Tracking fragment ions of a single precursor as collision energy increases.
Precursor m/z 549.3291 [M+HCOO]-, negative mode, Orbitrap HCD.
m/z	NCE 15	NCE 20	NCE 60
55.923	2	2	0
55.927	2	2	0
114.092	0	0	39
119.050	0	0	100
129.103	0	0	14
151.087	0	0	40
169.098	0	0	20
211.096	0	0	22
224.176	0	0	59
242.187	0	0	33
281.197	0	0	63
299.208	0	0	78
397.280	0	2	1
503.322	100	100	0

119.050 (C8H7O-) becomes the base peak at high energy, while 503.322 (C27H43N4O5-) holds that role at low energy.
formula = C27H44N4O5
name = dihexa
smiles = CCCCCC(=O)NC(Cc1ccc(O)cc1)C(=O)NC(C(=O)NCCCCCC(N)=O)C(C)CC
